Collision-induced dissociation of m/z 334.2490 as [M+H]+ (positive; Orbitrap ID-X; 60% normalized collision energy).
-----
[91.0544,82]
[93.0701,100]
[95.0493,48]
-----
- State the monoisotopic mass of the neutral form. 333.2416
- State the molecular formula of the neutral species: C19H31N3O2
- Structure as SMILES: CC(C)CCn1ncc(NC(=O)C2CC23CCOCC3)c1C(C)C
